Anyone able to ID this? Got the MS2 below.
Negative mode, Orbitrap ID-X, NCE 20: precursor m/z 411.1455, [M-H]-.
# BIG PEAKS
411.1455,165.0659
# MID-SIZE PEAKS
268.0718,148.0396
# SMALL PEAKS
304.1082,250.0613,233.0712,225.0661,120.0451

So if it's [M-H]-, the molecule itself is 411.1455 + 1.0073 = 412.1528 Da.
The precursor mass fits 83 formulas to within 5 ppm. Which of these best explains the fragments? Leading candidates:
C18H21N8O2P +0.6 ppm, 96%
C14H18F2N10O3 -0.9 ppm, 99%
C11H25ClN10O3S +1.8 ppm, 98%
C24H20N4O3 -1.9 ppm, 100%
Most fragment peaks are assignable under C24H20N4O3, so it is kept (-1.9 ppm, RDBE 17).
Key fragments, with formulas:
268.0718 C14H10N3O3-, loss of C10H9N
225.0661 C13H9N2O2-, loss of C11H10N2O
165.0659 C8H9N2O2-, loss of C16H10N2O
148.0396 C8H6NO2-, loss of C16H13N3O
Candidate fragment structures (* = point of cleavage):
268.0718 *NC(=O)CN1C(=O)c2cccnc2Oc2ccccc21
225.0661 *CN1C(=O)c2cccnc2Oc2ccccc21
Assigned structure c1[nH]c2ccccc2c1CCNC(=O)CN1C(=O)c2cccnc2Oc2ccccc21; molecular formula C24H20N4O3.
